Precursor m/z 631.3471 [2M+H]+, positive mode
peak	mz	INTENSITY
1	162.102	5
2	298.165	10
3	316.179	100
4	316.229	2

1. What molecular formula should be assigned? C16H21N5O2
2. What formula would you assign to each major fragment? 316.179 C16H22N5O2+; 298.165 C16H20N5O+; 162.102 C9H12N3+
3. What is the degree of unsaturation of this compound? 9
4. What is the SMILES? Cc1ccc(C(=O)NCC2CC(c3nncn3C)CC2O)cn1
5. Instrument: Bruker timsTOF Pro 2
6. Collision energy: 40 eV
7. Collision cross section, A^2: 288.0
